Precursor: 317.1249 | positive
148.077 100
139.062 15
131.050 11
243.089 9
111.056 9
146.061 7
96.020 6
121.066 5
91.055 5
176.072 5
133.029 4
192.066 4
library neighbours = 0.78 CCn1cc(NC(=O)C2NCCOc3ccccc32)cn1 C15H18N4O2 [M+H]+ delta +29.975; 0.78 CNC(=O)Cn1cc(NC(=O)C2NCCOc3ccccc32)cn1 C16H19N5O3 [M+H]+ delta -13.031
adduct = [M+H]+
formula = C15H16N4O4
precursor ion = C15H17N4O4+
smiles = C1COc2ccccc2C(C(=O)O)N1C(=O)c1cnnn1CC
instrument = Bruker timsTOF Pro 2
collision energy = 40 eV
ccs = 170.4
